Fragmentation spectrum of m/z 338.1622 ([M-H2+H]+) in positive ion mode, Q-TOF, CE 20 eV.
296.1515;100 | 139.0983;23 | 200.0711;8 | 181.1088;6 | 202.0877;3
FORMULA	C18H21N5O2
FRAGMENTS	296.1515 C16H18N5O+; 200.0711 C12H10NO2+; 139.0983 C6H11N4+
NEUTRAL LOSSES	C2H2O (ketene) to 296.1515
RDBE	11
SMILES	c1ccc2c(c1)CN(C(C)=O)C(C(=O)Nc1nnc(C)n1C1CC1)C2
